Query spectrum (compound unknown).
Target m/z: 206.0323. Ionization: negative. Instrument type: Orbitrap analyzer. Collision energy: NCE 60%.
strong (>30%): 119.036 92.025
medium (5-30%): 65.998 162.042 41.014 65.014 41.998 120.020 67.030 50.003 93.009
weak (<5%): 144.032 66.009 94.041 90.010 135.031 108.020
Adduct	[M-H]-
Neutral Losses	CO2 (carbon dioxide) to 162.042
Formula	C7H5N5O3
Class	Organoheterocyclic compounds / Pteridines and derivatives
Np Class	Alkaloids > Pseudoalkaloids > pteridine alkaloids
Smiles	Nc1nc(=O)c2nc(C(=O)O)cnc2[nH]1
Name	pterin-6-carboxylic acid
